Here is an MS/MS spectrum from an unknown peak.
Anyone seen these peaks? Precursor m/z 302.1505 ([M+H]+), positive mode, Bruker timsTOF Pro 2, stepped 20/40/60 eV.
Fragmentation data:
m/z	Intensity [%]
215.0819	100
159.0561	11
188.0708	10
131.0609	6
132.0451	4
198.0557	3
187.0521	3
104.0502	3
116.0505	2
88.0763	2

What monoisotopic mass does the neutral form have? 301.1426. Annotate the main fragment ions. 215.0819 C12H11N2O2+, 198.0557 C12H8NO2+, 187.0521 C10H7N2O2+, 159.0561 C9H7N2O+, 131.0609 C8H7N2+. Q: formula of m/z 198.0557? C12H8NO2+. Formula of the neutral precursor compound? C16H19N3O3. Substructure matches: alcohol; tertiary amine; benzene ring; pyrrolidine; pyrazole. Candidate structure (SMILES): OC1CCN(Cc2c[nH]nc2-c2ccc3c(c2)OCCO3)C1.
